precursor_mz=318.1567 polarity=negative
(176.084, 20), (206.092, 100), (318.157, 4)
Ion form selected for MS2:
[M-H]-
Anyone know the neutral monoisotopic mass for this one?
319.1644
Which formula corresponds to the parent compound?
C15H21N5O3
Which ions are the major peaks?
206.092 C10H12N3O2-, 176.084 C9H10N3O-
Which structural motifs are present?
amide, pyrazole
Which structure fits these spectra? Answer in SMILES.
CCn1cc(OC2COCC2NC(=O)c2n[nH]c(C)c2C)cn1
Instrument:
Bruker timsTOF Pro 2
Collision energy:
stepped 20/40/60 eV
CCS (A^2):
182.3
